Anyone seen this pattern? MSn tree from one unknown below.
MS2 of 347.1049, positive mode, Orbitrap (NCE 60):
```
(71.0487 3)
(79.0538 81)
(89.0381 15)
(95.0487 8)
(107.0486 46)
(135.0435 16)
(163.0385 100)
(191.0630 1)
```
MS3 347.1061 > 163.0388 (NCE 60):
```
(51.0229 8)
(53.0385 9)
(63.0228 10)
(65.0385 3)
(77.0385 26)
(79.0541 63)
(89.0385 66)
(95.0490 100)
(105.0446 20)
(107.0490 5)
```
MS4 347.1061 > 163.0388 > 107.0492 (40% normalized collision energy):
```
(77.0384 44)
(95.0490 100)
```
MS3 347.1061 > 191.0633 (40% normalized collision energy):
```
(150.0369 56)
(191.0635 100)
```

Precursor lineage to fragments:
C17H19N2O4S+ -(C8H12N2OS)-> C9H7O3+ -(C2O2)-> C7H7O+
C17H19N2O4S+ -(C7H8O4)-> C10H11N2S+
Which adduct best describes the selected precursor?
[M+H]+
Proposed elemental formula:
C17H18N2O4S
Propose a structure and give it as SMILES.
C(=O)(O)Cc1cccc(C(=O)Nc2ncc(CC3CCCO3)s2)c1
